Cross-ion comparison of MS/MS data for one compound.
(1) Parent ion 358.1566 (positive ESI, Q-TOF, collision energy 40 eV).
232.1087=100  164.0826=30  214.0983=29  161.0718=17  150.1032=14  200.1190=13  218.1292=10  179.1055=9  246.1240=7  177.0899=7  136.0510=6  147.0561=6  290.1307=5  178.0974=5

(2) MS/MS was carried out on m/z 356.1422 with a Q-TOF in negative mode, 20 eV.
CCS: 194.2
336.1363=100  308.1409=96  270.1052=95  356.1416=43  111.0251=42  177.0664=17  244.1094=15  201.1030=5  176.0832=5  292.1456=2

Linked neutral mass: 357.1493 from 358.1566 as [M+H]+, 357.1495 from 356.1422 as [M-H]-
formula: C19H20FN3O3
fragments: from the [M+H]+ precursor, 290.1307 C15H17FN3O2+; 246.1240 C13H16N3O2+; 218.1292 C12H16N3O+; 178.0974 C9H12N3O+; 136.0510 C6H6N3O+
smiles: C(=O)(Nc1ccc(NC(=O)C2CC2)nc1)C(CC)Oc1ccccc1F
